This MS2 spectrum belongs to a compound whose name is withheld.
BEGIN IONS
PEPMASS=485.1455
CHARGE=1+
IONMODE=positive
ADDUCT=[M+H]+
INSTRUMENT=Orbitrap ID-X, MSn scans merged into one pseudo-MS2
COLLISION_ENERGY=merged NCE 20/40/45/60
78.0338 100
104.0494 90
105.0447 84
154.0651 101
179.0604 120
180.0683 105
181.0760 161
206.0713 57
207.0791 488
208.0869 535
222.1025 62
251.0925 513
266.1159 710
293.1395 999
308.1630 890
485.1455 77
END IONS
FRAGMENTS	293.1395 C17H17N4O+, 222.1025 C14H12N3+, 104.0494 C7H6N+
FORMULA	C24H22F2N4O3S
SMILES	CC(C)NC(=O)c1ccc(-c2nc3cc(NS(=O)(=O)c4cc(F)cc(F)c4)ccc3n2C)cc1
NAME	4-[5-(3,5-DIFLUOROBENZENESULFONAMIDO)-1-METHYL-1H-1,3-BENZODIAZOL-2-YL]-N-(PROPAN-2-YL)BENZAMIDE
